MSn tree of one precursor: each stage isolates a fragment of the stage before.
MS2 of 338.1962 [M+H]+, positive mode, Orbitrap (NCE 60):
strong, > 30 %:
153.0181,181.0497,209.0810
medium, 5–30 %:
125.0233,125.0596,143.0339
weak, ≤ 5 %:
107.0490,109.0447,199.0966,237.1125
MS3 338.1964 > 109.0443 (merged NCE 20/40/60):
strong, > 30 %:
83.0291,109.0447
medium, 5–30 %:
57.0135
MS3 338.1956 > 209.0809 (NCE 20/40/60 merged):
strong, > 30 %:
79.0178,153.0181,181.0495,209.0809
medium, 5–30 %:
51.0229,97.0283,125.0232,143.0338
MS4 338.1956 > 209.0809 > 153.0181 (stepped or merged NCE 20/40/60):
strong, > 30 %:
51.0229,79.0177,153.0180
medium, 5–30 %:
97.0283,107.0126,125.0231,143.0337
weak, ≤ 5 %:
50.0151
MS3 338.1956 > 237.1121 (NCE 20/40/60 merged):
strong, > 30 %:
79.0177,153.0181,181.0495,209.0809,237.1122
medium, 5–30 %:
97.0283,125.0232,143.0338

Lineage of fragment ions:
C18H28NO5+ -(C7H15NO)-> C11H13O4+ -(C4H8)-> C7H5O4+
C18H28NO5+ -(C5H11NO)-> C13H17O4+
- Deduce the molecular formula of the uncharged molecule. C18H27NO5
- SMILES: CCOc1cc(C(=O)NCC2CCCO2)cc(OCC)c1OCC
